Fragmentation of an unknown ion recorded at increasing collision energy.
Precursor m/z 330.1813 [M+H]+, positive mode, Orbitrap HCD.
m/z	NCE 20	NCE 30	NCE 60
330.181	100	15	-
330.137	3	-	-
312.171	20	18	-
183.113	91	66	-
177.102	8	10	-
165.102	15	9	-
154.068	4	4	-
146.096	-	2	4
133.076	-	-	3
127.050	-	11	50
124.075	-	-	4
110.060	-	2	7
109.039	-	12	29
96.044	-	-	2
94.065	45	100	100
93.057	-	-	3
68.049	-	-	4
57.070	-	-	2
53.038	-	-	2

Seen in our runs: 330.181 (C18H24N3O3+) tops the low-energy scan, 94.065 (C6H8N+) tops the high-energy scan.
Question: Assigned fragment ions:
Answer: 312.171 C18H22N3O2+; 183.113 C9H15N2O2+; 177.102 C10H13N2O+; 165.102 C9H13N2O+; 109.039 C5H5N2O+; 94.065 C6H8N+
Question: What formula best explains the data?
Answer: C18H23N3O3
Question: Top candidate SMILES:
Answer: Cc1noc(C)c1CC(=O)N1CCC(O)(Cc2ccncc2)CC1
